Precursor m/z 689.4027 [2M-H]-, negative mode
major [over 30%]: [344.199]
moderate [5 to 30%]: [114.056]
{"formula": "C19H27N3O3", "fragments": "344.199 C19H26N3O3-; 114.056 C5H8NO2-", "groups": "carboxylic acid; amide; tertiary amine; aniline nitrogen; benzene ring; piperazine; pyrrolidine", "smiles": "Cc1cccc(N2CCN(CCC(=O)N3CCCC3C(=O)O)CC2)c1", "instrument": "Bruker timsTOF Pro 2", "collision_energy": "20/40/60 eV combined", "ccs": "257.3"}
